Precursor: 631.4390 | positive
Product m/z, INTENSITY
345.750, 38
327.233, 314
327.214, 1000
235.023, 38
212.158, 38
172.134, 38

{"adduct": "[2M+Na]+", "neutral_mass": "304.2263", "formula": "C17H28N4O", "fragments": "327.214 C17H28N4NaO+", "instrument": "Bruker timsTOF Pro 2", "collision_energy": "20 eV", "ccs": "245.7"}
